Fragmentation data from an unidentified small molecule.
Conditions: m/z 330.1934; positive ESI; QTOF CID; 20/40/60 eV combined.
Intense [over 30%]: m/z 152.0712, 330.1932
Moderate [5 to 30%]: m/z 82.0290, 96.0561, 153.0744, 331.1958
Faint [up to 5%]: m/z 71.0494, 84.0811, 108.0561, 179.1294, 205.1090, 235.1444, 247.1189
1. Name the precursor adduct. [M+H]+
2. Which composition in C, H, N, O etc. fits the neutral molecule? C17H23N5O2
3. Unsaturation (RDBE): 9
4. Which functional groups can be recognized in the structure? amide, piperidine
5. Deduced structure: Cc1noc(C(C)C)c1C(=O)N1CCC(Nc2cccnn2)CC1
6. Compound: N-{1-[3-methyl-5-(propan-2-yl)-1,2-oxazole-4-carbonyl]piperidin-4-yl}pyridazin-3-amine
